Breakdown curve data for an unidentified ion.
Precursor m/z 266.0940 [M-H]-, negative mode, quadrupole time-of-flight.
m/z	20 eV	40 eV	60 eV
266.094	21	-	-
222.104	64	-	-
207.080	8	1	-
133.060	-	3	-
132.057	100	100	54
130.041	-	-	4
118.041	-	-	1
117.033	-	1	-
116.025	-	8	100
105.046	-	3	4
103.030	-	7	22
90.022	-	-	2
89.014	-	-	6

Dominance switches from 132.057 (C7H6N3-) to 116.025 (C6H2N3-) across the collision energy range.
1. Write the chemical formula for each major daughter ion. 222.104 C14H12N3-, 132.057 C7H6N3-, 116.025 C6H2N3-, 103.030 C6H3N2-
2. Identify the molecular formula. C15H13N3O2
3. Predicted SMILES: CN(Cc1ccc(C(=O)O)cc1)c1ccc(C#N)cn1
4. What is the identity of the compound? 4-{[(5-cyanopyridin-2-yl)(methyl)amino]methyl}benzoic acid
